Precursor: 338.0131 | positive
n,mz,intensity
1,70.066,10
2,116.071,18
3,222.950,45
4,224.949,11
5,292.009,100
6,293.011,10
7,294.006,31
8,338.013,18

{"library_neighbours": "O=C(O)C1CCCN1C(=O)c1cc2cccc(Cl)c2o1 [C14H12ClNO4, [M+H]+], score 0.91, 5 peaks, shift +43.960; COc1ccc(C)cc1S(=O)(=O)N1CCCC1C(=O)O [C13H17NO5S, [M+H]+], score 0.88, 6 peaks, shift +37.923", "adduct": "[M+H]+", "neutral_mass": "337.0062", "formula": "C13H12BrN3O3", "neutral_losses": "CH2O2 (formic acid (or H2O + CO)) to 292.009", "diagnostic_ions": "70.066 = pyrrolinium (proline/pyrrolidine immonium)", "smiles": "O=C(O)C1CCCN1C(=O)c1n[nH]c2ccc(Br)cc12", "instrument": "Bruker timsTOF Pro 2", "collision_energy": "20 eV", "ccs": "166.6"}
